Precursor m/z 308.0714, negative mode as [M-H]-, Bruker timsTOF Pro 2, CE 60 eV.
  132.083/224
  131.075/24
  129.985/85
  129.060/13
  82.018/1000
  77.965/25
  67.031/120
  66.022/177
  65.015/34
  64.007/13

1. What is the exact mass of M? 309.0783
2. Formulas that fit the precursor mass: C13H15N3O4S (+1.1 ppm), C12H13FN5O2P (-1.3 ppm), C10H13F2N3O6 (+4.6 ppm), C11H18ClFN3O2P (-7.3 ppm), C13H16ClN5S (-9.1 ppm); 57 CHNOPSFCl formulas within 10 ppm
3. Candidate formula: C13H15N3O4S
4. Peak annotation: 132.083 C9H10N-, 67.031 C3H3N2-, 66.022 C3H2N2-
5. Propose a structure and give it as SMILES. N(c1ccc(CC(C)C(=O)O)cc1)S(=O)(=O)c1c[nH]cn1
